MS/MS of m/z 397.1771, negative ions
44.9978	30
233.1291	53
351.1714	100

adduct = [M+HCOO]-
neutral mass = 352.1787
formula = C21H24N2O3
fragments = 351.1714 C21H23N2O3-, 233.1291 C13H17N2O2-
rdbe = 11
smiles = CC(NC(=O)C1CCCN1C(=O)Cc1ccccc1)c1cccc(O)c1
instrument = Orbitrap ID-X
collision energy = 20% (normalized)
